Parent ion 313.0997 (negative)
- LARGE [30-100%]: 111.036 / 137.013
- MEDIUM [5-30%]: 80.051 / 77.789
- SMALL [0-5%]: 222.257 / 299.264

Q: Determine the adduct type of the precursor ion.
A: [M+HCOO]-
Q: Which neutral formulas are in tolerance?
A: C16H13FN2O (+1.1 ppm), C9H21N2O3PS (+1.7 ppm), C6H14F2N8S (-5.7 ppm), C11H19F2O3P (-9.3 ppm), C12H19ClF2O2 (-9.9 ppm); 25 CHNOPSFCl formulas within 10 ppm
Q: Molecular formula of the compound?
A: C16H13FN2O
Q: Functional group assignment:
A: amide; benzene ring; pyridine; aryl fluoride
Q: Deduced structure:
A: O=C(Nc1ccc(F)nc1)C1C2Cc3ccccc3C21
Q: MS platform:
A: Bruker timsTOF Pro 2
Q: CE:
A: 40 eV
Q: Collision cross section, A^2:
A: 229.7
